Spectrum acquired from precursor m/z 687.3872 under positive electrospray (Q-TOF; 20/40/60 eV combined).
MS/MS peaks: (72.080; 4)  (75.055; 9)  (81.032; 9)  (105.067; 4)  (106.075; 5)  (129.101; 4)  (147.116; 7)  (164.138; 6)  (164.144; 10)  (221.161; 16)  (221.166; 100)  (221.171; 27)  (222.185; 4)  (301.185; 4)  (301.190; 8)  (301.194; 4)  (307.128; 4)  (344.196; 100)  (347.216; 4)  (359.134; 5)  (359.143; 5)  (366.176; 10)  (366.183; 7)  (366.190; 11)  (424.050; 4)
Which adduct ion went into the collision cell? [2M+H]+. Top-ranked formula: C19H25N3O3. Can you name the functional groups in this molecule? amide, urea, benzene ring, furan. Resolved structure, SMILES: Cc1ccccc1C(C)(C)CNC(=O)CNC(=O)NCc1ccco1.
